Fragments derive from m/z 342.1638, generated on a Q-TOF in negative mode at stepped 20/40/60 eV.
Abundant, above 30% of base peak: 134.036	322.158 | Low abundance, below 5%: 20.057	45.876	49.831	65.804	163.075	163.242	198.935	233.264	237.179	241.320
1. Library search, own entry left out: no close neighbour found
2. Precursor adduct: [M-H]-
3. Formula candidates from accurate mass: C16H23F2N3O3 (+1.0 ppm), C14H23ClFN7 (+6.8 ppm), C13H27F2N3O3S (-8.9 ppm); 43 CHNOPSFCl formulas within 10 ppm
4. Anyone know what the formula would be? C16H23F2N3O3
5. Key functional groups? amide, pyrazole
6. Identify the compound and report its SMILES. CCOC1CC(NC(=O)c2ccnn2CC(F)F)C12CCOCC2
7. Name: 1-(2,2-difluoroethyl)-N-{3-ethoxy-7-oxaspiro[3.5]nonan-1-yl}-1H-pyrazole-5-carboxamide
